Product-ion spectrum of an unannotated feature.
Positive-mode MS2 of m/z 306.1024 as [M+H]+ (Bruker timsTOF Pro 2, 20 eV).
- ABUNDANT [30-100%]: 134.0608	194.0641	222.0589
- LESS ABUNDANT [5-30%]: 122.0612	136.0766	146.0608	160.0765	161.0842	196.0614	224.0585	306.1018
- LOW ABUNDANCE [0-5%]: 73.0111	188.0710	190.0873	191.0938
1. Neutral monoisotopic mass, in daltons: 305.0946
2. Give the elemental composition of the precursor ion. C13H16N5O2S+
3. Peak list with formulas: 222.0589 C11H12NO2S+; 194.0641 C10H12NOS+; 134.0608 C8H8NO+
4. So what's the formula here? C13H15N5O2S
5. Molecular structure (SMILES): COc1ccccc1N1CCC(Sc2nnnn2C)C1=O
